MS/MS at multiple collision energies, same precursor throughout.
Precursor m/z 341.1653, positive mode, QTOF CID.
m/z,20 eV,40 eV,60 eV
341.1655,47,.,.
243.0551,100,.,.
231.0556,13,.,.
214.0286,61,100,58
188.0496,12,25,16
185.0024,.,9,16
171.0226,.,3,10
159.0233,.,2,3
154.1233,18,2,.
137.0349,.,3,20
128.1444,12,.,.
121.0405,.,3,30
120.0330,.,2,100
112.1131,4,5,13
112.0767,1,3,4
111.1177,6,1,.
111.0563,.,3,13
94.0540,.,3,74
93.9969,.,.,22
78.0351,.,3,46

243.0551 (C8H11N4O3S+) rules the low-energy spectrum, and 120.0330 (C6H4N2O+) rules the high-energy one.
How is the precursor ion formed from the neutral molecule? [M+H]+. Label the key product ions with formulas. 243.0551 C8H11N4O3S+, 185.0024 C6H5N2O3S+, 154.1233 C9H16NO+, 128.1444 C8H18N+, 121.0405 C6H5N2O+, 120.0330 C6H4N2O+, 112.1131 C7H14N+, 111.0563 C5H7N2O+. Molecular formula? C15H24N4O3S. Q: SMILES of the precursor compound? CNS(=O)(=O)c1ccc(NC(=O)N2CC(C)(C)C2C(C)C)nc1.
